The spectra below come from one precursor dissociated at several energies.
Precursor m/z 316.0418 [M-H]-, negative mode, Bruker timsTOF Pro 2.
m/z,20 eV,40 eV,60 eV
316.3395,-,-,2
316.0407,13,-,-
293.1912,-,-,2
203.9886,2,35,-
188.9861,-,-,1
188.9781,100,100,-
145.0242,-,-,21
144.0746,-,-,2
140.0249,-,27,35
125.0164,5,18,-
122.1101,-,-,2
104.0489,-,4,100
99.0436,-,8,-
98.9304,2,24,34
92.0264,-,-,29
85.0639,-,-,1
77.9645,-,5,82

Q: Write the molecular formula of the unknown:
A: C13H16ClNO4S
Q: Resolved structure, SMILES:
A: C1CN(S(=O)(=O)c2cc(C)ccc2Cl)C(C)(C(=O)O)C1
